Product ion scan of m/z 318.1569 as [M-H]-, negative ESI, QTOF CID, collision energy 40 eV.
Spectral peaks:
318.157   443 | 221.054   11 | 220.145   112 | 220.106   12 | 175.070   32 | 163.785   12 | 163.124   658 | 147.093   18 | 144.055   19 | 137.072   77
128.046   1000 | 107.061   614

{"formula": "C15H21N5O3", "groups": "amide; phenol; pyrazole", "smiles": "CCC(C)n1ncc(C(=O)N(C)Cc2noc(O)n2)c1C1CC1"}
